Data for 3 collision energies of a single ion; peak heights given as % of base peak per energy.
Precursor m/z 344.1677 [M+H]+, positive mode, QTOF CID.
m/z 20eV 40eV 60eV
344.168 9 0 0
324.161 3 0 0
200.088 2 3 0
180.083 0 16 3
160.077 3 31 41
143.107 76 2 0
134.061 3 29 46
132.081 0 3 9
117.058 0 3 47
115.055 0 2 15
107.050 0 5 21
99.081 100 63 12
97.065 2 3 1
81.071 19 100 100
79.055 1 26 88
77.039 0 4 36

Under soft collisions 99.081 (C6H11O+) leads; under hard collisions 81.071 (C6H9+) leads.
{"fragments": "143.107 C8H15O2+, 134.061 C8H8NO+, 99.081 C6H11O+, 81.071 C6H9+", "formula": "C17H23F2NO4", "smiles": "Cc1cccc(OC(F)F)c1NC(=O)C(C)OCC1CCCCO1"}
